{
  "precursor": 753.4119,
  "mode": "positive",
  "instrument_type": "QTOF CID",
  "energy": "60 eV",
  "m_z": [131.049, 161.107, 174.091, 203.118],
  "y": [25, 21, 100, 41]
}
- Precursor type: [2M+H]+
- Exact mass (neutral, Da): 376.2012
- Empirical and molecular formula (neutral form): C21H24N6O
- What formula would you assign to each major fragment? 203.118 C12H15N2O+, 174.091 C11H12NO+, 161.107 C10H13N2+, 131.049 C9H7O+
- What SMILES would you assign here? Cc1cccc(C)c1-n1nnnc1CN1CCNC(=O)CC1c1ccccc1
